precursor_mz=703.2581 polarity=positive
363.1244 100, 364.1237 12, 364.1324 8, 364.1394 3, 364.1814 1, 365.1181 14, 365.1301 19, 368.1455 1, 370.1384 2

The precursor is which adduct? [2M+Na]+
What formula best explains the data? C17H22ClFN2O2
Which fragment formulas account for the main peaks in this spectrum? 363.1244 C17H22ClFN2NaO2+
double_bond_equivalents: 7
Which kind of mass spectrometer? Bruker timsTOF Pro 2
Which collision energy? 40 eV
CCS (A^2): 261.3
